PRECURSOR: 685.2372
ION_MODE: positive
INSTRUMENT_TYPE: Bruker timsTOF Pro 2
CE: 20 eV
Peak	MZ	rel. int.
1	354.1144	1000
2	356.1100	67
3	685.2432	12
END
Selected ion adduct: [2M+Na]+
Deduce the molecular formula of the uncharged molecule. C18H21NO3S
Key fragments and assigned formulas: 354.1144 C18H21NNaO3S+
How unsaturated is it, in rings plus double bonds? 9
